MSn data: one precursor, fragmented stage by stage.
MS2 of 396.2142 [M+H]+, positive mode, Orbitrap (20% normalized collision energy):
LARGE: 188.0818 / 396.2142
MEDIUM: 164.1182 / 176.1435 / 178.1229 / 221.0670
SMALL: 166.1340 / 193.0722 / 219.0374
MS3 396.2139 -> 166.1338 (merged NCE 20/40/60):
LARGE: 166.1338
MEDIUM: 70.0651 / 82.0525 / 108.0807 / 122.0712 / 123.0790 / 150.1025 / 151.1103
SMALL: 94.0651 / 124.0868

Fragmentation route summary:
C20H26N7O2+ -(C11H10N4O2)-> C9H16N3+
Molecular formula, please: C20H25N7O2. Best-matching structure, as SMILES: Cc1cc(N2CCCC(NC(=O)c3cnc4c(cnn4C(C)C)c3)C2=O)n(C)n1.
